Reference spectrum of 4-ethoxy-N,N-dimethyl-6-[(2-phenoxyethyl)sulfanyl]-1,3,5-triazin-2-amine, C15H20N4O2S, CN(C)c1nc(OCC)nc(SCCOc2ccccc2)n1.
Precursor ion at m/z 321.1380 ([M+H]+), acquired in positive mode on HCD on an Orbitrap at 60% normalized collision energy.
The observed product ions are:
71.060 100% / 129.011 80% / 199.065 68% "C7H11N4OS+" / 72.044 39% / 156.059 38% "C6H10N3S+" / 114.066 31% / 156.022 16% "C5H6N3OS+" / 93.069 12% "C7H9+" / 173.049 12% "C5H9N4OS+" / 172.041 11% "C5H8N4OS+" / 95.049 10% "C6H7O+" / 91.054 10% "C7H7+" / 88.021 10% / 139.061 9% "C5H7N4O+" / 77.038 8% "C6H5+" / 96.055 8% "C4H6N3+"
